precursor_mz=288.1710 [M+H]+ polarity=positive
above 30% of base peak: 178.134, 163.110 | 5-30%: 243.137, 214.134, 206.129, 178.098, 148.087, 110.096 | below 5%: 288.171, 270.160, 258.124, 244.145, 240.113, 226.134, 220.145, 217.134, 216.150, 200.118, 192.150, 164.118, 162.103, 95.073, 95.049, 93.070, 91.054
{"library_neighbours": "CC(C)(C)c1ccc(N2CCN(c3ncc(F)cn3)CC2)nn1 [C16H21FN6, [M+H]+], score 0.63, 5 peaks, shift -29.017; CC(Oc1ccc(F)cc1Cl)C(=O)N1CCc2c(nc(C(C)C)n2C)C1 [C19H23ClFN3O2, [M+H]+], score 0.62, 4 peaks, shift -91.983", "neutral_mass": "287.1634", "formula": "C16H21N3O2", "fragments": "206.129 C11H16N3O+; 178.134 C10H16N3+; 163.110 C9H13N3+; 148.087 C8H10N3+; 110.096 C7H12N+", "groups": "morpholine, furan, pyrimidine", "smiles": "CC(C)(C)c1ccnc(N2CCOC(c3ccco3)C2)n1", "instrument": "Orbitrap ID-X", "collision_energy": "NCE 45%"}
